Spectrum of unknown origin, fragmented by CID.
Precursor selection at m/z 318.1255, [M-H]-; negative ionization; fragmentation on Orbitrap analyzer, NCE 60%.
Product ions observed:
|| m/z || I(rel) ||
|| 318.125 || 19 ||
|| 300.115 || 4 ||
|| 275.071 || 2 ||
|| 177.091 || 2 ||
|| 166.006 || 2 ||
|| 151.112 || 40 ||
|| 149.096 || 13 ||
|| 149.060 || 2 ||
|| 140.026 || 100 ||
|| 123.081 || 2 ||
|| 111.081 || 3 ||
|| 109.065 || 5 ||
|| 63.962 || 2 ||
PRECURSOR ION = C18H21ClNO2-
FRAGMENTS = 300.115 C18H19ClNO-; 151.112 C10H15O-; 149.096 C10H13O-; 140.026 C7H7ClN-; 111.081 C7H11O-; 109.065 C7H9O-
NEUTRAL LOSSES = H2O (water) to 300.115
FORMULA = C18H22ClNO2
GROUPS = amide, ketone, benzene ring, aryl chloride
SMILES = Cc1c(Cl)cccc1NC(=O)C12CCC(C)(C(=O)C1)C2(C)C
